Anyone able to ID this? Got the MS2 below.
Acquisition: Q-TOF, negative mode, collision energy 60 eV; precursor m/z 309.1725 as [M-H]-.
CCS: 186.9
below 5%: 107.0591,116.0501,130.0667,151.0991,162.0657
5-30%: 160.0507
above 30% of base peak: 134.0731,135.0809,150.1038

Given [M-H]-, one obtains M = 309.1725 + 1.0073 = 310.1798 Da.
Within 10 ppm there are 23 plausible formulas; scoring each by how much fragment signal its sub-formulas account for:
C18H22N4O +1.3 ppm, 100%
C15H23FN4O2 -2.3 ppm, 100%
C16H27N2O2P -4.0 ppm, 99%
C11H19FN10 +6.3 ppm, 100%
C15H26N4OS -9.5 ppm, 100%
Fragments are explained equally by C18H22N4O and C11H19FN10; identified formula C18H22N4O (+1.3 ppm, RDBE 10).
Key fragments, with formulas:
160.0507 C8H6N3O-, loss of C10H15N
150.1038 C8H12N3-, loss of C10H9NO
134.0731 C7H8N3-, loss of C11H13NO
116.0501 C8H6N-, loss of C10H15N3O
Portions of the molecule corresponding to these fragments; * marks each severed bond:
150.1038 *Nc1cnc(C(C)(C)C)nc1
These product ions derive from CC(C)(C)c1ncc(NC(=O)N2CCc3ccccc3C2)cn1, molecular formula C18H22N4O.
